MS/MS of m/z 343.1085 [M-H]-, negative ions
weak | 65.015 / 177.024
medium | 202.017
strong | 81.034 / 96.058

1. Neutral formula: C16H17ClN6O
2. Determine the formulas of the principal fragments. 202.017 C10H5ClN3-; 96.058 C4H6N3-
3. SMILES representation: CCc1nncn1CCNC(=O)c1cc(-c2ccccc2Cl)[nH]n1
4. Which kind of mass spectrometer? Bruker timsTOF Pro 2
5. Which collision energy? 60 eV
6. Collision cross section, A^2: 188.9
